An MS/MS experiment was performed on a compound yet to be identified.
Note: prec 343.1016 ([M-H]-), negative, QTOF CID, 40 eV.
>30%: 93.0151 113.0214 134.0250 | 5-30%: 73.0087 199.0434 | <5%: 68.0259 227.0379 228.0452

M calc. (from [M-H]-): 343.1016 + 1.0073 = 344.1089 Da
formula_candidates=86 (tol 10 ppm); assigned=C17H14F2N4O2; error=+1.1 ppm; rdbe=12
Product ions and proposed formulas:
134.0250 C7H4NO2-, loss of C10H9F2N3
113.0214 C6H3F2-, loss of C11H10N4O2
93.0151 C6H2F-, loss of C11H11FN4O2
73.0087 C6H-, loss of C11H12F2N4O2
The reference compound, O=C(Nc1cccc(OCCn2cncn2)c1)c1ccc(F)cc1F, has the formula C17H14F2N4O2.
